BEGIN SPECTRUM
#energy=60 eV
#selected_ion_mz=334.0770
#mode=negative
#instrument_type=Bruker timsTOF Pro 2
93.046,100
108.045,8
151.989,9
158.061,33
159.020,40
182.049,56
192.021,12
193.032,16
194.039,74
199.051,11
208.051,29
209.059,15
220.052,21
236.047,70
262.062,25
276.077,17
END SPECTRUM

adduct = [M-H]-
neutral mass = 335.0837
precursor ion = C16H14ClFN3O2-
fragments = 262.062 C15H8N3O2-, 236.047 C13H6N3O2-, 220.052 C13H6N3O-, 208.051 C12H6N3O-, 199.051 C11H7N2O2-, 159.020 C8H3N2O2-, 158.061 C10H8NO-, 93.046 C5H5N2-
formula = C16H15ClFN3O2
rdbe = 10
groups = amide, benzene ring, pyridine, aryl chloride
smiles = CC(C)(F)C(=O)Nc1ccc(C(=O)Nc2cccnc2)c(Cl)c1
